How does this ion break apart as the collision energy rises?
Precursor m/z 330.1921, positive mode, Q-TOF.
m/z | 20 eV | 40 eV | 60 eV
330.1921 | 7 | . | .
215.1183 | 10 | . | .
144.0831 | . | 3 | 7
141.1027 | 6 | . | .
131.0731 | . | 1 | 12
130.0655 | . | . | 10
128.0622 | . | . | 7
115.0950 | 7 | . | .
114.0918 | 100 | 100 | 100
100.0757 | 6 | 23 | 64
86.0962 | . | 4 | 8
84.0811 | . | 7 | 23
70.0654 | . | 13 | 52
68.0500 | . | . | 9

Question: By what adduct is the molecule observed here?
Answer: [M+H]+
Question: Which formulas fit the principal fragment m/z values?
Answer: 131.0731 C9H9N+, 114.0918 C6H12NO+, 100.0757 C5H10NO+, 84.0811 C5H10N+, 70.0654 C4H8N+
Question: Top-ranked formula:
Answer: C17H23N5O2
Question: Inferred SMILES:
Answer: Cc1cccc(C)c1NC(=O)c1cn(CCN2CCOCC2)nn1
